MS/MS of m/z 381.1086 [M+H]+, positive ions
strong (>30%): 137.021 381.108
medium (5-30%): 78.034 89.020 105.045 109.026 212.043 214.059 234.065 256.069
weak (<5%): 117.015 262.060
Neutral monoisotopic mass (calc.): 380.1009
Which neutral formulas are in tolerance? C11H24ClF2N4O2PS (-0.2 ppm), C16H12F4N6O (+1.2 ppm), C15H16F4N2O5 (+4.7 ppm), C10H17ClF4N6O3 (+7.0 ppm); 165 CHNOPSFCl formulas within 10 ppm
Formula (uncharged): C16H12F4N6O
Write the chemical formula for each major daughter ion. 256.069 C11H9F3N3O+, 109.026 C4H4F3+, 105.045 C6H5N2+
Note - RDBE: 12
What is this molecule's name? 2-fluoro-5-{3-[3-(pyridin-2-yl)-1,2,4-oxadiazol-5-yl]-3-(trifluoromethyl)pyrrolidin-1-yl}pyrazine
Report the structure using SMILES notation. Fc1cnc(N2CCC(c3nc(-c4ccccn4)no3)(C(F)(F)F)C2)cn1
MS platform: Bruker timsTOF Pro 2
CE: stepped 20/40/60 eV
Collision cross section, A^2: 172.3
